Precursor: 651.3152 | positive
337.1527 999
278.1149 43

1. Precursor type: [2M+Na]+
2. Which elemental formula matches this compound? C18H22N2O3
3. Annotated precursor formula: C36H44N4NaO6+
4. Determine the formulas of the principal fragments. 337.1527 C18H22N2NaO3+, 278.1149 C16H17NNaO2+
5. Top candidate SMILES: NC(=O)CC1(O)CCCN(C(=O)c2ccc3c(c2)CCC=C3)C1
6. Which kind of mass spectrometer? Bruker timsTOF Pro 2
7. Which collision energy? stepped 20/40/60 eV
8. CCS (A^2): 253.1
